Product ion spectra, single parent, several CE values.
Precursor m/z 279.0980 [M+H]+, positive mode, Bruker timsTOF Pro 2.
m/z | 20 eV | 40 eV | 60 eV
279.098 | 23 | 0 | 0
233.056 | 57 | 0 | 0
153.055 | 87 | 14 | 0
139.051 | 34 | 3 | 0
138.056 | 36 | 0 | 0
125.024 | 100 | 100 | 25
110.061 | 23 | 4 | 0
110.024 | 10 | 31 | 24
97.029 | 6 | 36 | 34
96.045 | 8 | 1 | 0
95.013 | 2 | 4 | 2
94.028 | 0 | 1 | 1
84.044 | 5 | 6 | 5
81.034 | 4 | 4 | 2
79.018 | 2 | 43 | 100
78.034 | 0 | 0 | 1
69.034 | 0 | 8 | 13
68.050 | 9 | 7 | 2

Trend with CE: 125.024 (C6H5O3+) dominant early, 79.018 (C5H3O+) dominant late.
1. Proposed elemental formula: C13H14N2O5
2. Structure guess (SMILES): CCOC(=O)c1ccc(CNC(=O)c2cc(C)on2)o1
